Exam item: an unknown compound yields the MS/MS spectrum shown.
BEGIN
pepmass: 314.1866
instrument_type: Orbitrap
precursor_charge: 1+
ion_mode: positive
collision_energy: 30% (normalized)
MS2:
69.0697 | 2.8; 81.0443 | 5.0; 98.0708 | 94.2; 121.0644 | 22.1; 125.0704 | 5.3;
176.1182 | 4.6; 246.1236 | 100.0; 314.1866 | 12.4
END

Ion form [M+H]+; neutral M computed as 314.1866 - 1.0073 = 313.1793.
My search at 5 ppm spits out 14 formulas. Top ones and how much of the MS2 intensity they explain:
C18H23N3O2 +0.9 ppm, 100%
C11H23N9S -1.2 ppm, 88%
C8H21F2N9O2 +2.2 ppm, 86%
C13H24ClN7 +3.7 ppm, 88%
For C18H23N3O2, m/z 121.0644 corresponds to C8H9O+; C11H23N9S offers no such fragment.
Fragment-based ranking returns C18H23N3O2; error = +0.9 ppm, RDBE = 9.
Top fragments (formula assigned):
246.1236 C13H16N3O2+, loss of C5H8
176.1182 C10H14N3+, loss of C8H10O2
121.0644 C8H9O+, loss of C10H15N3O
98.0708 C4H8N3+, loss of C14H16O2
81.0443 C4H5N2+, loss of C14H19NO2
Substructures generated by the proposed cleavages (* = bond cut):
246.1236 *n1ncc(NC(=O)Cc2cccc(OC)c2)c1C
121.0644 *Cc1cccc(OC)c1
98.0708 *Nc1cnn(*)c1C
81.0443 *c1cnn(*)c1C
Taken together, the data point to COc1cccc(CC(=O)Nc2cnn(C3CCCC3)c2C)c1 (C18H23N3O2).
